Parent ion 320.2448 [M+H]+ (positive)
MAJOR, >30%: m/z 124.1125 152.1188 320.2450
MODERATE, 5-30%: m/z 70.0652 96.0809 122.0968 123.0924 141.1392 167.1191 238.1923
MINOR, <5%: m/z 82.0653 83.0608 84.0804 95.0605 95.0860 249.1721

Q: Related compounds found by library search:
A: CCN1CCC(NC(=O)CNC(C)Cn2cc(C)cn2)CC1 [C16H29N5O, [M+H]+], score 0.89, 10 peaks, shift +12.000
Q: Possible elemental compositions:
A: C17H29N5O (+1.0 ppm), C14H30FN5O2 (-2.6 ppm), C15H34N3O2P (-4.2 ppm), C16H34ClN3O (-4.8 ppm), C17H34FNOS (+9.4 ppm); 8 CHNOPSFCl formulas within 10 ppm
Q: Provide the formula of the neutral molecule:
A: C17H29N5O
Q: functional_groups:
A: amide; secondary amine; tertiary amine; piperidine; pyrazole
Q: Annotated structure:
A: Cc1cnn(CC(C)NCC(=O)NC2CCN(C3CC3)CC2)c1
Q: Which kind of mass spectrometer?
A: Bruker timsTOF Pro 2
Q: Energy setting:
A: 20/40/60 eV combined
Q: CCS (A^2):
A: 178.3
